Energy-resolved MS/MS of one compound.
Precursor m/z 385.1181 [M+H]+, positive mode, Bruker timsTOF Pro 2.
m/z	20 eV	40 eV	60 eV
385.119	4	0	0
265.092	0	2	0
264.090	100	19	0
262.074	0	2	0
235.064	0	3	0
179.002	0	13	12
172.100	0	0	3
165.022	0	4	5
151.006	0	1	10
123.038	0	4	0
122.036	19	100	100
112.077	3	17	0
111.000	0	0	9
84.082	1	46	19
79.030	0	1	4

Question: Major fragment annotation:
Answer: 264.090 C13H15ClN3O+, 179.002 C8H4ClN2O+, 151.006 C7H4ClN2+, 112.077 C6H10NO+, 84.082 C5H10N+
Question: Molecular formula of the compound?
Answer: C18H17ClN6O2
Question: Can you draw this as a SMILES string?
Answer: O=C(Nc1cccnn1)N1CCCC(c2nc(-c3ccc(Cl)cc3)no2)C1
